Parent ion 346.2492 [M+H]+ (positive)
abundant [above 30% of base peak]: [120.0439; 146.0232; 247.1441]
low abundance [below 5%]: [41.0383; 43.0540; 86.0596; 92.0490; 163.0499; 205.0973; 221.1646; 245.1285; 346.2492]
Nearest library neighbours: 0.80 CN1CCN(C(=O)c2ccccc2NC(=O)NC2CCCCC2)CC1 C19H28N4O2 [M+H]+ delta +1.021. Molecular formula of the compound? C20H31N3O2. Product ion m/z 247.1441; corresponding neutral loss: C6H13N. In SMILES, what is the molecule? CCCN(CCC)C(=O)c1ccc(NC(=O)NC2CCCCC2)cc1. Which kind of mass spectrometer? Orbitrap ID-X. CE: NCE 45.
